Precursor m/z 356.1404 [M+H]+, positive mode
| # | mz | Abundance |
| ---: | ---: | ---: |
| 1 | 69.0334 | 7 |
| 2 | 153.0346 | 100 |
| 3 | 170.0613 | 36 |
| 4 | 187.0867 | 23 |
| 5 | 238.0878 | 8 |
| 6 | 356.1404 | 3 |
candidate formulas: C19H18FN3O3 (-0.3 ppm), C16H22ClF4NO (+1.5 ppm), C15H22F4NO2P (+2.0 ppm), C14H21F4N3OS (-2.9 ppm), C14H27ClFN3S2 (+3.5 ppm); 39 CHNOPSFCl formulas within 5 ppm
formula: C19H18FN3O3
precursor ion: C19H19FN3O3+
groups: amide; methoxy; benzene ring; aryl fluoride
smiles: c1cc(C(=O)NCC(C)c2nc(-c3ccccc3)no2)c(F)cc1OC
instrument: Orbitrap ID-X
collision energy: NCE 20
